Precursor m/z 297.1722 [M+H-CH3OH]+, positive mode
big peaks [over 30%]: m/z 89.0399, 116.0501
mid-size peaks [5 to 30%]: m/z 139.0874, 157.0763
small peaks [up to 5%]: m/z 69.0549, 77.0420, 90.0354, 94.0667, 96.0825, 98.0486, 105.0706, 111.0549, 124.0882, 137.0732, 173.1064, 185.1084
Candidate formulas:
C12H30Cl2N6 (+0.7 ppm), C18H24N4O2 (+3.7 ppm), C23H24N2 (-8.6 ppm); 27 CHNOPSFCl formulas within 10 ppm
Formula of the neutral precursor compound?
C18H24N4O2
What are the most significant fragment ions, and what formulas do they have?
157.0763 C10H9N2+; 124.0882 C6H10N3+; 116.0501 C8H6N+; 89.0399 C7H5+
Structure, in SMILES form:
CCc1nn(C)cc1CNC(=O)C1(N)CCc2c(OC)cccc21
MS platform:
Bruker timsTOF Pro 2
Which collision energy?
60 eV
CCS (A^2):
169.8
